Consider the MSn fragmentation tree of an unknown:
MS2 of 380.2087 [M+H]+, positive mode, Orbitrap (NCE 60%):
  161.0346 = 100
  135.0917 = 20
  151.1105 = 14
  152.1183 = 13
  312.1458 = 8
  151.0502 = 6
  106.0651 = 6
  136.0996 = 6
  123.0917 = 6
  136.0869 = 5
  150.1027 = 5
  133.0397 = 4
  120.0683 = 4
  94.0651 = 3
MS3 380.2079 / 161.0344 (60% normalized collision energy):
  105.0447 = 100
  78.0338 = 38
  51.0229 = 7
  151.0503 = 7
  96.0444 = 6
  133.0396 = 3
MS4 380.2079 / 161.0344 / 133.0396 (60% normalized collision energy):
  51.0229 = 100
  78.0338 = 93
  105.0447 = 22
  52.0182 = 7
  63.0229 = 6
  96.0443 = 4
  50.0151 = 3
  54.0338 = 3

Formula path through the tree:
C21H26N5O2+, minus C13H21N3 gives C8H5N2O2+, minus CO gives C7H5N2O+
Predicted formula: C21H25N5O2. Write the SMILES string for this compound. CN(C)c1cc(CNC(=O)c2ccc3c(c2)[nH]c(=O)n3C2CCCC2)ccn1.
